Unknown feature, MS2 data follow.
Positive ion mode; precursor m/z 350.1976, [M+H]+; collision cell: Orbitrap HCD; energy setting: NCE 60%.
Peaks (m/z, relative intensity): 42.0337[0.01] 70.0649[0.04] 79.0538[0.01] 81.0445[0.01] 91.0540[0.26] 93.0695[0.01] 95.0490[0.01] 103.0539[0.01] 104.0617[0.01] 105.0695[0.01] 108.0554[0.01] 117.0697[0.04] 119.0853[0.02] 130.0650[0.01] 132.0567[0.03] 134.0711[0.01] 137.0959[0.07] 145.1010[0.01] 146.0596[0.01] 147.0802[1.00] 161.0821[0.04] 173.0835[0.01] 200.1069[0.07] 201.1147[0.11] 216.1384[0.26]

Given [M+H]+, one obtains M = 350.1976 - 1.0073 = 349.1903 Da.
Filtering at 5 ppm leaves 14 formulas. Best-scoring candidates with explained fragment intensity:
C20H23N5O +0.2 ppm, 100%
C17H24FN5O2 -3.1 ppm, 100%
C18H28N3O2P -4.6 ppm, 98%
Tie-break: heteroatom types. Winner C20H23N5O (+0.2 ppm, RDBE 12); runner-up C17H24FN5O2 needs more element kinds.
MS2 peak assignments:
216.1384 C14H18NO+, loss of C6H6N4
200.1069 C13H14NO+, loss of C7H10N4
161.0821 C8H9N4+, loss of C12H15NO
147.0802 C10H11O+, loss of C10H13N5
117.0697 C9H9+, loss of C11H15N5O
91.0540 C7H7+, loss of C13H17N5O; benzyl/tropylium
70.0649 C4H8N+, loss of C16H16N4O
Final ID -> CC(C)c1ccc(C(=O)N2CCN(c3cccc4nncn34)CC2)cc1 | C20H23N5O
